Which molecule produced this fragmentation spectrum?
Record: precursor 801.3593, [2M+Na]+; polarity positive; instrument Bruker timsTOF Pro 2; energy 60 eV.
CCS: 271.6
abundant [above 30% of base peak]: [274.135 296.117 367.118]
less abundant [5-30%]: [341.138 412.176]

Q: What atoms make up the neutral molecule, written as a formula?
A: C19H24FN5O3
Q: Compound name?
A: 3-ethyl-1-(2-{3-[3-(4-fluorophenyl)-1,2,4-oxadiazol-5-yl]piperidin-1-yl}propanoyl)urea
Q: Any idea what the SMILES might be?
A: CCNC(=O)NC(=O)C(C)N1CCCC(c2nc(-c3ccc(F)cc3)no2)C1
